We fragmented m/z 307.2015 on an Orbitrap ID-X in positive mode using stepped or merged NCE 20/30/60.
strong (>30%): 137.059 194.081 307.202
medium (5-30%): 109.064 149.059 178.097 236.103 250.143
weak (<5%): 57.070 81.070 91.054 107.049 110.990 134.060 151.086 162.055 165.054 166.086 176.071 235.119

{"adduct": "[M+H]+", "formula": "C17H26N2O3", "name": "N-tert-butyl-2-{2-[(cyclopropylamino)methyl]-6-methoxyphenoxy}acetamide", "smiles": "O(C)c1cccc(CNC2CC2)c1OCC(=O)NC(C)(C)C"}
